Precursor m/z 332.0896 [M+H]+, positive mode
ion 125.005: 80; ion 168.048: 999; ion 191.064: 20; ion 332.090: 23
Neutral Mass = 331.0813
Candidate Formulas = C11H12F3N7S (-1.1 ppm), C8H10F5N7O2 (+2.1 ppm), C16H17N3OS2 (+3.1 ppm); 38 CHNOPSFCl formulas within 5 ppm
Formula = C16H17N3OS2
Smiles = Cc1csc(C(=O)NCCn2nc(-c3cccs3)cc2C)c1
Instrument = Orbitrap ID-X
Collision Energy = NCE 30%
